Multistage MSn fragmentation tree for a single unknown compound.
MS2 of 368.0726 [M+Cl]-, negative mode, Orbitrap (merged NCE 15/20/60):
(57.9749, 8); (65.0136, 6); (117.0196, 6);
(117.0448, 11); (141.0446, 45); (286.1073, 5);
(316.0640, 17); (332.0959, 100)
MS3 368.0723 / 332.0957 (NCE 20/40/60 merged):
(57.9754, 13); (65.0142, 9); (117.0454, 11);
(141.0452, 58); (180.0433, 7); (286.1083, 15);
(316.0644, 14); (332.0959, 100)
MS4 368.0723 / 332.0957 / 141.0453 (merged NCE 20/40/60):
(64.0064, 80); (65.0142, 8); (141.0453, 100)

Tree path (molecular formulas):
C18H15ClN5S-, minus ClH gives C18H14N5S-
FORMULA: C18H15N5S
SMILES: c12nc(SC)nc(Nc3ccccc3)c1cnn2-c1ccccc1
